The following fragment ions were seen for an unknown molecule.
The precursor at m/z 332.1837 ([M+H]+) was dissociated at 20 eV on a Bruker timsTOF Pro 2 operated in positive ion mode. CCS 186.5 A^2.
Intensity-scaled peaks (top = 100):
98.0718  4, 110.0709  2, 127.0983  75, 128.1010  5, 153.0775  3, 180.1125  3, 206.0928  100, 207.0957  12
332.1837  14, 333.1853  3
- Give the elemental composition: C15H21N7O2
- Elucidated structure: CCn1cnnc1CNC(=O)Nc1ccc(N2CCOCC2)nc1
